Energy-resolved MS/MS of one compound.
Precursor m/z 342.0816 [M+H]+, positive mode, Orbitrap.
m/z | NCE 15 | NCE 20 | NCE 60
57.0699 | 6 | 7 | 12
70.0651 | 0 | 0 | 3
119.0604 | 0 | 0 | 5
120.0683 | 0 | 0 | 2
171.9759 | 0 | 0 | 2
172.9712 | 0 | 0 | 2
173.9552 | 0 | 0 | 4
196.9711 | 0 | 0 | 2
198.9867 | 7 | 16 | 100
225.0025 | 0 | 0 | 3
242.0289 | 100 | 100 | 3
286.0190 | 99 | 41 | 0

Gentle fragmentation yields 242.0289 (C9H13BrN3+) as the main ion, while stronger fragmentation makes 198.9867 (C7H8BrN2+) the main ion.
Dominant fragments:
286.0190 C10H13BrN3O2+, 242.0289 C9H13BrN3+, 198.9867 C7H8BrN2+, 57.0699 C4H9+
Formula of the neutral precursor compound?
C14H20BrN3O2
Tentative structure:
CC(C)(C)OC(=O)N1CCN(c2ccc(Br)cn2)CC1
